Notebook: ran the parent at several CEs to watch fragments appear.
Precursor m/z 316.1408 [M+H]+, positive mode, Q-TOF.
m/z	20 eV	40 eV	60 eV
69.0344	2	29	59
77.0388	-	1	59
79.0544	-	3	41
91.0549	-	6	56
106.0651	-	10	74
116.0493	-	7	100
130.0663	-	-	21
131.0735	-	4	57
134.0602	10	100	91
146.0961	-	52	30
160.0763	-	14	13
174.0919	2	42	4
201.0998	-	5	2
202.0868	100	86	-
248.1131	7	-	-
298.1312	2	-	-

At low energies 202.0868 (C12H12NO2+) dominates the spectrum; 116.0493 (C8H6N+) does so at high energies.
FRAGMENTS: 202.0868 C12H12NO2+, 174.0919 C11H12NO+, 160.0763 C10H10NO+, 146.0961 C10H12N+, 134.0602 C8H8NO+, 131.0735 C9H9N+, 130.0663 C9H8N+, 116.0493 C8H6N+
FORMULA: C15H17N5O3
NAME: 2-(N-methylcyclopropaneamido)-N-[(5-oxo-4,5-dihydro-1H-1,2,4-triazol-3-yl)methyl]benzamide
SMILES: C1CC1C(=O)N(C)c1ccccc1C(=O)NCc1n[nH]c(=O)[nH]1
